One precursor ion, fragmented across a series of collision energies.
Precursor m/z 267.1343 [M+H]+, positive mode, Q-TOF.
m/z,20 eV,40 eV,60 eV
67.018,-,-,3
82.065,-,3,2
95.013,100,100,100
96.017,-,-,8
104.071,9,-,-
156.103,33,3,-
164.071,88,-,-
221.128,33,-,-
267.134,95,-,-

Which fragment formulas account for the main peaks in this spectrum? 221.128 C12H17N2O2+; 164.071 C9H10NO2+; 156.103 C8H14NO2+; 95.013 C5H3O2+
Give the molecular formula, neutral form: C13H18N2O4
Structure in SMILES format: CCN(CC(=O)O)C1CC(NC(=O)c2ccoc2)C1
